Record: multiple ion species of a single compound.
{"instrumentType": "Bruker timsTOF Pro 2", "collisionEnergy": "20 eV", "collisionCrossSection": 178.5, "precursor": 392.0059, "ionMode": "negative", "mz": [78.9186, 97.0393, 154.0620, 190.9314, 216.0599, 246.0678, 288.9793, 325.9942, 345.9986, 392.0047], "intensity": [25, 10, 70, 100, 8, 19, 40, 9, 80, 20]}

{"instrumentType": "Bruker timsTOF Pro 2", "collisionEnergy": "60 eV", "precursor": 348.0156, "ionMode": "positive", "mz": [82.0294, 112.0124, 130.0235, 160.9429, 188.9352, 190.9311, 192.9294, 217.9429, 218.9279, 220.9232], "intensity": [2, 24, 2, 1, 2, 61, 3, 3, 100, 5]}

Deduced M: 347.0077 from 392.0059 as [M+HCOO]-; 347.0083 from 348.0156 as [M+H]+.
- Identify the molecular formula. C12H12BrF2N3O2
- Determine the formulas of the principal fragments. from the [M+H]+ precursor, 190.9311 C6H2BrF2+
- Structure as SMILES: CNC(=O)NC1CN(C(=O)c2cc(F)cc(Br)c2F)C1
- What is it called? 1-[1-(3-bromo-2,5-difluorobenzoyl)azetidin-3-yl]-3-methylurea
